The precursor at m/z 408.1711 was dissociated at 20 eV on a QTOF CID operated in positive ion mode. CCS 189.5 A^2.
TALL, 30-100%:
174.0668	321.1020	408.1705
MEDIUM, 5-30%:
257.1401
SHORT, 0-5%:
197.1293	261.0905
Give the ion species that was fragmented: [M+H]+
Formula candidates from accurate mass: C18H25N5O4S (+2.7 ppm), C16H27F2N5OS2 (+3.2 ppm), C23H22F5N (-8.4 ppm); 129 CHNOPSFCl formulas within 10 ppm
What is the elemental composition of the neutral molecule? C18H25N5O4S
What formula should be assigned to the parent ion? C18H26N5O4S+
Identify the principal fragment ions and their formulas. 321.1020 C14H17N4O3S+, 257.1401 C14H17N4O+, 174.0668 C9H8N3O+
Identify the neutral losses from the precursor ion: C4H9NO (morpholine) to 321.1020
Canonical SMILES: Cn1ncc(C(=O)N2CCCC(S(=O)(=O)N3CCOCC3)C2)c1-n1cccc1
